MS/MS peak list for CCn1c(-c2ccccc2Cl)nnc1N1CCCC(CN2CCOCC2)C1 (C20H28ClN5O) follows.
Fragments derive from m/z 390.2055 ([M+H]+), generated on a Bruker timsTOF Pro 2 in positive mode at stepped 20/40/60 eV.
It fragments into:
Strong (30-100%): 390.2059 [C20H29ClN5O+] / 303.1376 [C16H20ClN4+] / 275.1064 [C14H16ClN4+]
Medium (5-30%): 249.0910 [C12H14ClN4+] / 221.0593 [C10H10ClN4+] / 207.0435 [C9H8ClN4+] / 178.0170 [C8H5ClN3+] / 100.0761 [C5H10NO+]
Weak (0-5%): 247.0746 [C12H12ClN4+] / 235.0749 [C11H12ClN4+] / 233.0591 [C11H10ClN4+] / 138.0110
